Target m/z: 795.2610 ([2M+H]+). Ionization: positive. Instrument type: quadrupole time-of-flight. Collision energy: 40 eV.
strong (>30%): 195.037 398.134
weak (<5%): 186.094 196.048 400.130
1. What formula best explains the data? C18H21F2N3O3S
2. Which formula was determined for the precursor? C36H43F4N6O6S2+
3. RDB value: 9
4. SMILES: n1c(C(F)F)[nH]c2ccc(C(=O)N3CCS(=O)(=O)C4(CCCCC4)C3)cc12
5. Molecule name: 4-[2-(difluoromethyl)-1H-1,3-benzodiazole-5-carbonyl]-1lambda6-thia-4-azaspiro[5.5]undecane-1,1-dione
